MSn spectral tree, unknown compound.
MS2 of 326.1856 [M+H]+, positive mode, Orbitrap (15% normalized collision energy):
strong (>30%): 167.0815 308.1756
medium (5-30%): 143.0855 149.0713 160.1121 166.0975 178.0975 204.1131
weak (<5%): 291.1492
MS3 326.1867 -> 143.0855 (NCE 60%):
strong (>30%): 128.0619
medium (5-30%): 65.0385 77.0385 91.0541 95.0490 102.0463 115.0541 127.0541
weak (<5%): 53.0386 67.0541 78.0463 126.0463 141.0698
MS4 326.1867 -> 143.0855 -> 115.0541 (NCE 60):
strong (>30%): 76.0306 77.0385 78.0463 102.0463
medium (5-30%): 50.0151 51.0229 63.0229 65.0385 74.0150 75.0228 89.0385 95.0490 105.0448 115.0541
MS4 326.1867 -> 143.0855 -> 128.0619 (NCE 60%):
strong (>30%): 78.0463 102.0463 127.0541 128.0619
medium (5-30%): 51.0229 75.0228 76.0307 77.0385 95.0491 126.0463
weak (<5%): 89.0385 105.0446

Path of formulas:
C19H24N3O2+ -(C8H13N3O2)-> C11H11+ -(C2H4)-> C9H7+
C19H24N3O2+ -(C8H13N3O2)-> C11H11+ -(CH3)-> C10H8+
Q: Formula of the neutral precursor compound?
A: C19H23N3O2
Q: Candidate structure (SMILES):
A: O=C(NCC1(C(O)c2ccccc2)CC1)c1n[nH]c2c1CCCC2
